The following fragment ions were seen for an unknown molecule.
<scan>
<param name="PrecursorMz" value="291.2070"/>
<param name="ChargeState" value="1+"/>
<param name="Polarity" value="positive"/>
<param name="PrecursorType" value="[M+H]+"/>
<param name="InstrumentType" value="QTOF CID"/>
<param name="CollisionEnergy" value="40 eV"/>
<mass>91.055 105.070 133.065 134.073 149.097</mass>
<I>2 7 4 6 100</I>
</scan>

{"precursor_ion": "C17H27N2O2+", "diagnostic_ions": "91.055 = benzyl/tropylium", "formula": "C17H26N2O2", "rdbe": "6", "groups": "amide, methoxy, primary amine, benzene ring", "smiles": "COc1c(C)cc(CN(C)C(=O)C2CCC(N)C2)cc1C"}
